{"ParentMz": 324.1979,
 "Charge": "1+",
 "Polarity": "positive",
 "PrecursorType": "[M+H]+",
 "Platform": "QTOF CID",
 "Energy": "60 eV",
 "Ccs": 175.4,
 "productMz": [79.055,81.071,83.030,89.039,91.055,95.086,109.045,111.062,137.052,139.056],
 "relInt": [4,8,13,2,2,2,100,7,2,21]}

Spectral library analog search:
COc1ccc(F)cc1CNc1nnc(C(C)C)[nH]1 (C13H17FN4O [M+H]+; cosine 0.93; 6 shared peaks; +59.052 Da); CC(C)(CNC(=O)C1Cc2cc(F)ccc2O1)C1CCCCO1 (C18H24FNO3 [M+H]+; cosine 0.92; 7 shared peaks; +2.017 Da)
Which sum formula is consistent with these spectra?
C18H26FNO3
Resolved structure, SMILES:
COc1ccc(F)cc1CC(=O)NCC1CCCOC1C(C)C
